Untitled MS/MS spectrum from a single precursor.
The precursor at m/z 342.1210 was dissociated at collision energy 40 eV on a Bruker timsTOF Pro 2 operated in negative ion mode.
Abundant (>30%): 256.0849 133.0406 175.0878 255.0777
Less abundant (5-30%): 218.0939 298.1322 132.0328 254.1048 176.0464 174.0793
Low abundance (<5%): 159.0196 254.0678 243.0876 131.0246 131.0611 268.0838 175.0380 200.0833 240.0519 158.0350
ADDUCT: [M-H]-
FORMULA: C16H17N5O4
GROUPS: carboxylic acid, amide, benzene ring, imidazole, pyrazole
SMILES: CC(C)n1c(=O)[nH]c2ccc(C(=O)Nc3ccn(CC(=O)O)n3)cc21
